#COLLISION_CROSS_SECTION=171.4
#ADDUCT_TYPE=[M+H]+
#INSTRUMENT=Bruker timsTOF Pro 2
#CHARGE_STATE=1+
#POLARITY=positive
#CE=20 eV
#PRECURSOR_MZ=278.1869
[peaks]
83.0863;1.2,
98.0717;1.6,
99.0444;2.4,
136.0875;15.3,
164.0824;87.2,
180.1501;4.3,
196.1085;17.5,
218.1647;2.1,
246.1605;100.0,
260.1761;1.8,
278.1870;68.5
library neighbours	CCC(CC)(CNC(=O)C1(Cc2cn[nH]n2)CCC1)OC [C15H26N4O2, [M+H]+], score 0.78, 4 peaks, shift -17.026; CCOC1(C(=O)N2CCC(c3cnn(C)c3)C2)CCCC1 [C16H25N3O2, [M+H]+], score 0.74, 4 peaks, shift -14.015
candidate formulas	C15H23N3O2 (+2.2 ppm), C10H24ClN7 (+5.2 ppm), C8H20FN9O (+7.7 ppm); 7 CHNOPSFCl formulas within 10 ppm
formula	C15H23N3O2
smiles	COC1CC1C(=O)Nc1cc(C)n(C2CCCCC2)n1
